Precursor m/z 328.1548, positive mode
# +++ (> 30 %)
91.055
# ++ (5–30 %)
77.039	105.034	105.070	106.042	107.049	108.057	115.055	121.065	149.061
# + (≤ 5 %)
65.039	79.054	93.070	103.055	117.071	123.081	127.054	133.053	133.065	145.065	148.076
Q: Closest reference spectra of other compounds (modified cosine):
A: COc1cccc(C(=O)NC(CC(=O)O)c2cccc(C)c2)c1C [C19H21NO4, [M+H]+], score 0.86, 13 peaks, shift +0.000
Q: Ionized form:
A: [M+H]+
Q: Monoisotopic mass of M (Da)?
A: 327.1471
Q: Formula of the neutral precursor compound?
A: C19H21NO4
Q: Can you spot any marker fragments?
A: 105.034 = benzoyl, 91.055 = benzyl/tropylium, 77.039 = phenyl
Q: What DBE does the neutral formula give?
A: 10
Q: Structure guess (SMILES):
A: COc1cc(C(=O)NC2(CO)COc3ccccc3C2)ccc1C
Q: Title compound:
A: N-[3-(hydroxymethyl)-3,4-dihydro-2H-1-benzopyran-3-yl]-3-methoxy-4-methylbenzamide
Q: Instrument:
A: Bruker timsTOF Pro 2
Q: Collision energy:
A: 60 eV
Q: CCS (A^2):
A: 177.5
